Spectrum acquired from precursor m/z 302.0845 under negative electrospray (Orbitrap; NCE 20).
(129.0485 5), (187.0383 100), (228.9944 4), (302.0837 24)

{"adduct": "[M-H]-", "neutral_mass": "303.0929", "candidate_formulas": "C10H20Cl2FN3O2 (+0.4 ppm), C11H18ClN5OS (-0.9 ppm), C10H22ClNO5S (+3.5 ppm), C16H17NO3S (-3.8 ppm); 25 CHNOPSFCl formulas within 5 ppm", "formula": "C16H17NO3S", "smiles": "O=C(Cc1ccsc1)NCC(O)c1ccc2c(c1)CCO2"}
